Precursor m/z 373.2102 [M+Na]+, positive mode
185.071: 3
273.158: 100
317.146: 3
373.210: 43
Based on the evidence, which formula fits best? C19H30N2O4. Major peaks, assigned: 273.158 C14H22N2NaO2+. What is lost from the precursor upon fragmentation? C5H8O2 (a Boc group, as isobutene + CO2) to 273.158. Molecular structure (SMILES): Cc1ccc(C(=O)NCC2(NC(=O)OC(C)(C)C)CCCCCC2)o1. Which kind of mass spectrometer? Bruker timsTOF Pro 2. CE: 20/40/60 eV combined. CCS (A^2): 197.3.
